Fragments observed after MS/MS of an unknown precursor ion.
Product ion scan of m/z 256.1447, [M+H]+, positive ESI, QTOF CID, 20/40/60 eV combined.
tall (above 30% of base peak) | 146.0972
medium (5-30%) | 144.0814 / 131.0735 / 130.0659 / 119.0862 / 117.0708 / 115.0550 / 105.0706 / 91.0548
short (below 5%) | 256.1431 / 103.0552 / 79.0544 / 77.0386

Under [M+H]+, neutral M equals 256.1447 - 1.0073 = 255.1374 Da.
Mass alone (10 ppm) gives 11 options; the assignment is C15H17N3O, error +1.0 ppm, RDBE 9.
Working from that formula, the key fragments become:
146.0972 C10H12N+, loss of C5H6N2O
131.0735 C9H9N+, loss of C6H9N2O
130.0659 C9H8N+, loss of C6H10N2O
119.0862 C9H11+, loss of C6H7N3O
117.0708 C9H9+, loss of C6H9N3O
105.0706 C8H9+, loss of C7H9N3O
91.0548 C7H7+, loss of C8H11N3O; benzyl/tropylium
Compound: c1ccc2c(c1)CCN(Cc1nnc(C3CC3)o1)C2; Formula: C15H17N3O
